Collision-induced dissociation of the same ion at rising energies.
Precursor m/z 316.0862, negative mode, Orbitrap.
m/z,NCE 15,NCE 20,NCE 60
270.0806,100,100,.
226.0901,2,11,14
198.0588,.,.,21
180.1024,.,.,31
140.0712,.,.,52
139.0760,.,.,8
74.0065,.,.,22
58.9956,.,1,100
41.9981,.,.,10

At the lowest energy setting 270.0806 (C12H16NO4S-) is the base peak; at the highest, 58.9956 (C2H3S-) is.
adduct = [M+HCOO]-
fragments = 270.0806 C12H16NO4S-; 226.0901 C11H16NO2S-; 198.0588 C9H12NO2S-; 180.1024 C10H14NO2-; 140.0712 C7H10NO2-; 74.0065 C2H4NS-; 58.9956 C2H3S-
formula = C12H17NO4S
smiles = O=C(O)C1CC(NC(=O)C2CC3CCC2O3)CS1
